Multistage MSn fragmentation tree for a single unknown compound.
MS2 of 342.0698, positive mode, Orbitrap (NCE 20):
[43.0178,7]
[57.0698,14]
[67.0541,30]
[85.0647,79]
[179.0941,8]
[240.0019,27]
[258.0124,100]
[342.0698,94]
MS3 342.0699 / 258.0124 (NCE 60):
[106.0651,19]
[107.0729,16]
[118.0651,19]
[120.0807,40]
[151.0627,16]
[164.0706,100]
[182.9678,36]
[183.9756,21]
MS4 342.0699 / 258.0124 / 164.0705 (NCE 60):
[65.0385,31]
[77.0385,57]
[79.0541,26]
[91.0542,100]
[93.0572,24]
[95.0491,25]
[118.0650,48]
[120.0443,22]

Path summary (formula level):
C15H21BrNO3+, minus C5H8O gives C10H13BrNO2+
ADDUCT: [M+H]+
FORMULA: C15H20BrNO3
SMILES: CCN(c1cc(Br)cc(C(=O)O)c1C)C1CCOCC1
